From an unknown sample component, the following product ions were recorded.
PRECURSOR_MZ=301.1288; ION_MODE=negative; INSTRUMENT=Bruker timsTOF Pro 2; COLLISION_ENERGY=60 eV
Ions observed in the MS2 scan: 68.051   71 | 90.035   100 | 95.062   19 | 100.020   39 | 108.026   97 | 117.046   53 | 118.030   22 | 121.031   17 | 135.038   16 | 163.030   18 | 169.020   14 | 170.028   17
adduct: [M-H]-
neutral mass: 302.1354
formula: C13H17F3N4O
smiles: Cc1cnn(C)c1C(=O)NCC12CNCC1(C(F)(F)F)C2
